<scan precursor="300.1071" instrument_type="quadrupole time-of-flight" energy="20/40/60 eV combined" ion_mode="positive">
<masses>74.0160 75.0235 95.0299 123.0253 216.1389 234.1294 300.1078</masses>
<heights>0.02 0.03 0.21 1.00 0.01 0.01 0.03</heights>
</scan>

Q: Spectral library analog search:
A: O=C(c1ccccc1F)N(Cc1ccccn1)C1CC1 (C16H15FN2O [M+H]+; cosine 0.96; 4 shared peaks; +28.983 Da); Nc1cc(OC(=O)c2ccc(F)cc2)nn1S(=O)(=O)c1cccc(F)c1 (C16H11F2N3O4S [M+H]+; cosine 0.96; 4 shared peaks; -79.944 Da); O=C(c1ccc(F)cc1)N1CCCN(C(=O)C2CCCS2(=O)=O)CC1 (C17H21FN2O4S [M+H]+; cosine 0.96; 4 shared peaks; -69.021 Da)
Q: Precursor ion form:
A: [M+H]+
Q: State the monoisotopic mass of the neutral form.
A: 299.0991
Q: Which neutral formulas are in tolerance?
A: C14H18FNO3S (+2.3 ppm), C14H13N5O3 (-6.7 ppm), C13H21Cl2F2N (-7.0 ppm); 34 CHNOPSFCl formulas within 10 ppm
Q: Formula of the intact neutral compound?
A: C14H18FNO3S
Q: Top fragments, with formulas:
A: 95.0299 C6H4F+; 75.0235 C6H3+
Q: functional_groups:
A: amide; sulfone; benzene ring; aryl fluoride
Q: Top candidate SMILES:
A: CCCN(C(=O)c1ccccc1F)C1CCS(=O)(=O)C1
